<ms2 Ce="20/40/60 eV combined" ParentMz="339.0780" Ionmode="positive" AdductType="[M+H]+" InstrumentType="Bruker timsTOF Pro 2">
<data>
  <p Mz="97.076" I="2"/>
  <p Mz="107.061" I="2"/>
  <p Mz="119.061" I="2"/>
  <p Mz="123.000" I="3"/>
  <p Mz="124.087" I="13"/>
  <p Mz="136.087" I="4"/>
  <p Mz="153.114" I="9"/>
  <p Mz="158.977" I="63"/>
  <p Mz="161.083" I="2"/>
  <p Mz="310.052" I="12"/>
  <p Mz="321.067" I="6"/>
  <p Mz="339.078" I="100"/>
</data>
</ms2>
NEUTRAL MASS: 338.0701
FORMULA: C15H16Cl2N4O
RDBE: 9
NAME: 2-(2,6-dichlorophenyl)-N-[5-(pyrrolidin-3-yl)-1H-pyrazol-4-yl]acetamide
SMILES: Clc1cccc(Cl)c1CC(=O)Nc1cn[nH]c1C1CCNC1
